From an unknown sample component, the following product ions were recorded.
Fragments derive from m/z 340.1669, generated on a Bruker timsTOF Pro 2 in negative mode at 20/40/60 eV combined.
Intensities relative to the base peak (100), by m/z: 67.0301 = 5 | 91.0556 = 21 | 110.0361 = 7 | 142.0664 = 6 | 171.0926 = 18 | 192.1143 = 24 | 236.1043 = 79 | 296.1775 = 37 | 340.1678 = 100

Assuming [M-H]-, subtracting the adduct gives 340.1669 + 1.0073 = 341.1742 Da for the neutral.
The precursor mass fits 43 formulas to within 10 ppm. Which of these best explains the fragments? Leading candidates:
C19H23N3O3 +0.7 ppm, 100%
C9H21F2N9O3 +1.9 ppm, 100%
C16H24FN3O4 -2.7 ppm, 100%
C13H24N7O2P +3.7 ppm, 100%
Tied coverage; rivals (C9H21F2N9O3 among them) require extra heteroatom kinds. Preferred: C19H23N3O3, +0.7 ppm, RDBE 10.
Assigned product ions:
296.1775 C18H22N3O-, loss of carbon dioxide (CO2)
236.1043 C11H14N3O3-, loss of C8H8
192.1143 C10H14N3O-, loss of C9H8O2
171.0926 C11H11N2-, loss of C8H11NO3
110.0361 C4H4N3O-, loss of C15H18O2
91.0556 C7H7-, loss of C12H15N3O3
67.0301 C3H3N2-, loss of C16H19NO3
Candidate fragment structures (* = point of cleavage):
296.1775 *C1CCC(C)N(C(=O)c2ccn(CCc3ccccc3)n2)C1
236.1043 *n1ccc(C(=O)N2CC(C(=O)O)CCC2C)n1
192.1143 *C1CCC(C)N(C(=O)c2ccn(*)n2)C1
171.0926 *c1ccn(CCc2ccccc2)n1
Conclusion: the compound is CC1CCC(C(=O)O)CN1C(=O)c1ccn(CCc2ccccc2)n1, formula C19H23N3O3.
